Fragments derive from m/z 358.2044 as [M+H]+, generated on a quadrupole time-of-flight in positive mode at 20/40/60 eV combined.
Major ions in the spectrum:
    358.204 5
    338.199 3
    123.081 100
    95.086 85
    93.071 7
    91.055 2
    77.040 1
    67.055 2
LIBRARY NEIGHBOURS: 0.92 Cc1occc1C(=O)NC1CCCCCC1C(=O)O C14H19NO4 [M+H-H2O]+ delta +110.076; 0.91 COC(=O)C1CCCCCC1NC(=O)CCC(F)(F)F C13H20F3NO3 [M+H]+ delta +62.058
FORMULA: C19H24FN5O
NEUTRAL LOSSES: FH (hydrogen fluoride) to 338.199
GROUPS: amide; nitrile
SMILES: CC1(F)CN(C(=O)C23CCCCC2C3)CCN(c2cnc(C#N)cn2)C1
